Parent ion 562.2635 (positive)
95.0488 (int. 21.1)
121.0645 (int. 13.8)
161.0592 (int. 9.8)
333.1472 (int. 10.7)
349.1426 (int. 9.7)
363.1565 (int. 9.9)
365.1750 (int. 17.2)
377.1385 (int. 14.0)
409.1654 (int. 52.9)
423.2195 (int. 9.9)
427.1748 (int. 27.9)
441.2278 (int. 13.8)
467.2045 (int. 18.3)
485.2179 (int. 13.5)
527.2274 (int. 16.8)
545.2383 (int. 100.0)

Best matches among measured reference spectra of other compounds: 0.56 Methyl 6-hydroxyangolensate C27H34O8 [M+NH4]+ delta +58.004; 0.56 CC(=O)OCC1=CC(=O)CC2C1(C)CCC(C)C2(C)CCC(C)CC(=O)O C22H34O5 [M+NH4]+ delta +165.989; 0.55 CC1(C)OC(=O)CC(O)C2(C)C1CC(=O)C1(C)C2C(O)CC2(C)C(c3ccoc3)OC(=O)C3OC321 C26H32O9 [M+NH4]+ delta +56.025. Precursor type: [M+NH4]+. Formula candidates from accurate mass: C29H36O10 (-2.2 ppm), C18H32F4N10O3S (-3.5 ppm), C15H38F2N8O7S2 (+4.4 ppm); 214 CHNOPSFCl formulas within 5 ppm. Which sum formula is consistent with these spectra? C29H36O10. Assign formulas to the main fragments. 545.2383 C29H37O10+; 527.2274 C29H35O9+; 467.2045 C27H31O7+; 427.1748 C24H27O7+; 409.1654 C24H25O6+; 377.1385 C23H21O5+; 365.1750 C23H25O4+; 95.0488 C6H7O+. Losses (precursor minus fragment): H3N (ammonia from the adduct) to 545.2383. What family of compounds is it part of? Steroids and steroid derivatives / Steroid lactones. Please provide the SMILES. COC(=O)C=CC12COC(C)(C)C1C(O)C(OC(C)=O)C1(C)C2CCC2(C)C(c3ccoc3)OC(=O)C3OC321. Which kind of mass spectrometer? Orbitrap ID-X. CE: 15% (normalized).
